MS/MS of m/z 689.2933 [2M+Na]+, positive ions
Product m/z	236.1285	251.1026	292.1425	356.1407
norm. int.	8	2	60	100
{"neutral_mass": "333.1511", "formula": "C17H23N3O2S", "fragments": "292.1425 C16H19N3NaO+", "smiles": "Cc1cc(C)cc(-n2nc(C(=O)NCC(C)S(C)=O)cc2C)c1", "instrument": "Bruker timsTOF Pro 2", "collision_energy": "40 eV", "ccs": "277.6"}
